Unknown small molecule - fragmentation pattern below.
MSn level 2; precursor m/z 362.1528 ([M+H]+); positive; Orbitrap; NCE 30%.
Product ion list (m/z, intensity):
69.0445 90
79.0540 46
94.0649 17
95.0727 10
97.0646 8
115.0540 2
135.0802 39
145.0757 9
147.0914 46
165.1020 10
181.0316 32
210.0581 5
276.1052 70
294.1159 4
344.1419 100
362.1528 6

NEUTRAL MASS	361.1460
PRECURSOR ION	C18H24N3O3S+
FRAGMENTS	344.1419 C18H22N3O2S+; 276.1052 C15H18NO2S+; 69.0445 C3H5N2+
NEUTRAL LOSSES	H2O (water) to 344.1419
FORMULA	C18H23N3O3S
RDBE	9
GROUPS	alcohol, sulfonamide, benzene ring, pyrazole
SMILES	O=S(=O)(NC1CC(Cn2cccn2)CC1O)c1cccc(C2CC2)c1
